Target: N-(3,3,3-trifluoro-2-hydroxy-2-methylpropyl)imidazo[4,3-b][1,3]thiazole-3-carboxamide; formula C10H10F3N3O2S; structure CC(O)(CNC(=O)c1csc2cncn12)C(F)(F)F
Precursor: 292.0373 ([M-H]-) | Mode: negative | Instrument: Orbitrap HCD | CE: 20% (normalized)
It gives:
strong (>30%): 98.025 [C4H4NO2-] 168.028 [C5H5F3NO2-] 222.034 [C9H8N3O2S-] 292.037 [C10H9F3N3O2S-]
medium (5-30%): 41.998 [CNO-] 123.002 [C5H3N2S-]
weak (<5%): 180.024 [C7H6N3OS-]
